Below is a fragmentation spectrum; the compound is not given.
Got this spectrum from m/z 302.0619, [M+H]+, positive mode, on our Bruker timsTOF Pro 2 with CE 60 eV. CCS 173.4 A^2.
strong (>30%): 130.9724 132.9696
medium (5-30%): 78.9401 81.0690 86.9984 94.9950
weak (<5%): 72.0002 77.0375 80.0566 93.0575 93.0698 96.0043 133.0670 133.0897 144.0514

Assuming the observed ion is [M+H]+, M is 302.0619 - 1.0073 = 301.0546 Da.
Of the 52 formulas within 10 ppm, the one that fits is C13H16ClNO3S (+2.3 ppm, RDBE 6).
Working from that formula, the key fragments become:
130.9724 C5H4ClS+, loss of C8H13NO3
96.0043 C5H4S+, loss of C8H13ClNO3
94.9950 C5H3S+, loss of C8H14ClNO3
81.0690 C6H9+, loss of C7H8ClNO3S
77.0375 C6H5+, loss of C7H12ClNO3S
Cleaved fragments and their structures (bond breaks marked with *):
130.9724 *Cc1ccc(Cl)s1
96.0043 *Cc1ccc(*)s1
94.9950 *Cc1ccc(*)s1
81.0690 *C1CCC(*)CC1
Conclusion: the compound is O=C(O)C1CCC(C(=O)NCc2ccc(Cl)s2)CC1, formula C13H16ClNO3S.
Note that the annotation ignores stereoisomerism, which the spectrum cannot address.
